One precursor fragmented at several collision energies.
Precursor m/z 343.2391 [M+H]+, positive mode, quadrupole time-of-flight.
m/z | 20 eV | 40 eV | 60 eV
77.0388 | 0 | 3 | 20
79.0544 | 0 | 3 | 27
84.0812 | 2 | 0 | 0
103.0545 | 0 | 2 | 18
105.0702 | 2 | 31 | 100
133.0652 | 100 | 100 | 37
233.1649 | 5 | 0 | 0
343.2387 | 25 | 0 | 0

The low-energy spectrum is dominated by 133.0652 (C9H9O+), the high-energy spectrum by 105.0702 (C8H9+).
1. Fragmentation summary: 133.0652 C9H9O+, 105.0702 C8H9+, 103.0545 C8H7+, 79.0544 C6H7+, 77.0388 C6H5+
2. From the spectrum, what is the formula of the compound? C21H30N2O2
3. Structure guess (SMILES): Cc1ccc(C(=O)N2CCC(NC(=O)C3CCCCC3)CC2)c(C)c1
